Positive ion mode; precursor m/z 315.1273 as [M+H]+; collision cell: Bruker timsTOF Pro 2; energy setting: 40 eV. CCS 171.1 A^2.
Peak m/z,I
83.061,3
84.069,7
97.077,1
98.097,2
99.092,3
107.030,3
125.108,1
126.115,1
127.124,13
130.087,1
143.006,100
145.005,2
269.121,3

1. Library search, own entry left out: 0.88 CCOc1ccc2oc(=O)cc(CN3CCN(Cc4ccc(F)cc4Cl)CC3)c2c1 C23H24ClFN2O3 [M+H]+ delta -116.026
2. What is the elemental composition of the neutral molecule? C15H20ClFN2O2
3. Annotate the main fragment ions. 143.006 C7H5ClF+, 127.124 C7H15N2+, 107.030 C7H4F+, 84.069 C4H8N2+
4. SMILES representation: CCC(C(=O)O)N1CCN(Cc2ccc(F)cc2Cl)CC1
